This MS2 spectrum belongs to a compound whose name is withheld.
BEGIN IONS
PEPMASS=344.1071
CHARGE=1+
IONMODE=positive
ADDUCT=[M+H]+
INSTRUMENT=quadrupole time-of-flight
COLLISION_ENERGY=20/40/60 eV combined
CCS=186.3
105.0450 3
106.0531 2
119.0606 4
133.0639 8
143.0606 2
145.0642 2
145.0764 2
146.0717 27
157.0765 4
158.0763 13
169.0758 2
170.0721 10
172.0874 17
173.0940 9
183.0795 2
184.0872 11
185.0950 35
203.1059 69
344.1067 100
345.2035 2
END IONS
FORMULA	C17H17N3O3S
SMILES	O=S(=O)(Nc1ccc2[nH]c(C3CCCO3)nc2c1)c1ccccc1
